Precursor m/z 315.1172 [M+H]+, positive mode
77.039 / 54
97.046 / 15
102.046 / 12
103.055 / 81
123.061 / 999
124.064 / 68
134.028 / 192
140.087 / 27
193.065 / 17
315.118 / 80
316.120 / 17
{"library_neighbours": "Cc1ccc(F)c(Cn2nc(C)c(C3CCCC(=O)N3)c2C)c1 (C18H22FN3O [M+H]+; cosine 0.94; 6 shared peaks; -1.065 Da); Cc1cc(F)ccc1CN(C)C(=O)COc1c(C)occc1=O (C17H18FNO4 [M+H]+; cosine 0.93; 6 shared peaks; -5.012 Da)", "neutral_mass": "314.1100", "candidate_formulas": "C14H19FN2O3S (-0.4 ppm), C25H14 (+1.2 ppm), C16H23ClO2S (-2.6 ppm), C13H22Cl2F2N2 (-9.2 ppm), C22H18S (-9.5 ppm); 52 CHNOPSFCl formulas within 10 ppm", "formula": "C14H19FN2O3S", "fragments": "134.028 C4H8NO2S+, 123.061 C8H8F+, 103.055 C8H7+", "rdbe": "6", "groups": "amide, sulfonamide, benzene ring, aryl fluoride", "smiles": "Cc1ccc(CNC(=O)CCN2CCCS2(=O)=O)cc1F", "instrument": "Bruker timsTOF Pro 2", "collision_energy": "20/40/60 eV combined", "ccs": "171.3"}
